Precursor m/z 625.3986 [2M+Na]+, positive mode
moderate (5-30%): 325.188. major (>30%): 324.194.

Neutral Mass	301.2042
Formula	C19H27NO2
Fragments	324.194 C19H27NNaO2+
Instrument	Bruker timsTOF Pro 2
Collision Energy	20 eV
Ccs	237.4
